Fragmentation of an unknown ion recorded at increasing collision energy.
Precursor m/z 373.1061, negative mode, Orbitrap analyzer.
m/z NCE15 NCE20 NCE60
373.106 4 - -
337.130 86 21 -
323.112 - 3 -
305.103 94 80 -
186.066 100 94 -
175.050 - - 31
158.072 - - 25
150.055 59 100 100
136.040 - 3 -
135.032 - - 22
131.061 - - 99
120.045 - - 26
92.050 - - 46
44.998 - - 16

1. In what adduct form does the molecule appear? [M+Cl]-
2. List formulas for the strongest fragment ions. 337.130 C18H17N4O3-, 305.103 C17H13N4O2-, 175.050 C9H7N2O2-, 158.072 C9H8N3-, 150.055 C8H8NO2-, 131.061 C8H7N2-, 120.045 C7H6NO-, 92.050 C6H6N-
3. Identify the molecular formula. C18H18N4O3
4. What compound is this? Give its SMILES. COC(=O)c1ccccc1NC(=O)CNCn1cnc2ccccc21
